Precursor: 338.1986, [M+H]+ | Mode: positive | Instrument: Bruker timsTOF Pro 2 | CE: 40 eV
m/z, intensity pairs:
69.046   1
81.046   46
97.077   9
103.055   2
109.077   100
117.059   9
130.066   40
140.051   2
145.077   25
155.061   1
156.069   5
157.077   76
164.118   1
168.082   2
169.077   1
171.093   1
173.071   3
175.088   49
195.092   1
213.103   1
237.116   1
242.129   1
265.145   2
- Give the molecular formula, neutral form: C19H23N5O
- Can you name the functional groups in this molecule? secondary amine, benzene ring, pyrazole
- Identify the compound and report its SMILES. n1ccc(CNC2CCOC2c2ccnn2-c2ccccc2)n1CC
